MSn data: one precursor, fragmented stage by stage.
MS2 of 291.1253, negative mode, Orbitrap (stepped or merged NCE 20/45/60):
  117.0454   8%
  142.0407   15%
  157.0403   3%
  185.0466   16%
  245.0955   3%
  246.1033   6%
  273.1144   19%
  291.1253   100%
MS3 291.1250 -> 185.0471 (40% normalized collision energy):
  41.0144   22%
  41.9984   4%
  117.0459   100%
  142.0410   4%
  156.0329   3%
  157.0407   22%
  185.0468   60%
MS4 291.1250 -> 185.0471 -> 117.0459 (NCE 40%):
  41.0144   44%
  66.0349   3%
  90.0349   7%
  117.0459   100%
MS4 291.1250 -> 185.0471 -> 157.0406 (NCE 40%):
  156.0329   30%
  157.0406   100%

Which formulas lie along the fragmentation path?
C17H15N4O- -(C8H10)-> C9H5N4O- -(N2)-> C9H5N2O-
By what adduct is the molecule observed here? [M-H]-
Which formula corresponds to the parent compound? C17H16N4O
Proposed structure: Cc1cc(C)cc(C(=O)Nc2ccccc2-c2ncn[nH]2)c1
